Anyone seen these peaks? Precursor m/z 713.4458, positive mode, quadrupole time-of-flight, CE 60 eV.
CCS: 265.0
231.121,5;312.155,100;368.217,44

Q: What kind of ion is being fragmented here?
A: [2M+Na]+
Q: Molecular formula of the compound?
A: C17H27N7O
Q: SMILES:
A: COC1CC(c2nc(C3CC3)n[nH]2)N(Cc2ncnn2C(C)(C)C)C1
